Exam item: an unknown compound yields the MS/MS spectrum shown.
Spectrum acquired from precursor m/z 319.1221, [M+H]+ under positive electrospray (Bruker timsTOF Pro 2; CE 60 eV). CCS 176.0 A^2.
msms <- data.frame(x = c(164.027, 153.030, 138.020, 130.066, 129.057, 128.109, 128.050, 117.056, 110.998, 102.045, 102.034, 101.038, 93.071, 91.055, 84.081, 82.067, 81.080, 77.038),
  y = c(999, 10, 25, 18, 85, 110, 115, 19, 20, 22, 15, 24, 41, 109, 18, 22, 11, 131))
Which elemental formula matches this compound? C17H19ClN2O2. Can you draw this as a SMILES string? O=C(Cc1c[nH]c2ccc(Cl)cc12)N1C2CCC1CC(O)C2.
